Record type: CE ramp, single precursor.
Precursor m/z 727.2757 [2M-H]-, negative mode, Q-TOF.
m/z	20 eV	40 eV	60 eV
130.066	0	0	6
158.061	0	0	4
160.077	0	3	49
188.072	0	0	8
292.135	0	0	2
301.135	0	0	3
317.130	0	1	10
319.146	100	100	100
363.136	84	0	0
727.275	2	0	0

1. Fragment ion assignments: 363.136 C21H19N2O4-, 319.146 C20H19N2O2-, 160.077 C10H10NO-
2. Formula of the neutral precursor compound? C21H20N2O4
3. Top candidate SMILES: O=C1CCCc2cc(C(=O)N3CCc4ccccc4C3C(=O)O)ccc2N1
